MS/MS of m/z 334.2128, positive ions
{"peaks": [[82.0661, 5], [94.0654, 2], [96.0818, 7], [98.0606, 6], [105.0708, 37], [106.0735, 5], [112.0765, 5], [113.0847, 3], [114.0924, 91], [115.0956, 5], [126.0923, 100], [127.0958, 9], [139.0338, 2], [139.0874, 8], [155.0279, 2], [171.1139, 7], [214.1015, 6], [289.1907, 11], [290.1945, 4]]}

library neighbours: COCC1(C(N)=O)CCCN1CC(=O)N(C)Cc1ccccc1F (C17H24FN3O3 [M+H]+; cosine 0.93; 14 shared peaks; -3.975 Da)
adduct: [M+H]+
neutral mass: 333.2052
candidate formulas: C18H27N3O3 (+0.8 ppm), C11H27N9OS (-1.2 ppm), C14H23N9O (+8.9 ppm); 16 CHNOPSFCl formulas within 10 ppm
formula: C18H27N3O3
neutral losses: CH3NO (formamide (or NH3 + CO)) to 289.1907
smiles: COCC1(C(N)=O)CCCN1CC(=O)N(C)Cc1ccccc1C
instrument: Bruker timsTOF Pro 2
collision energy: 40 eV
ccs: 178.1
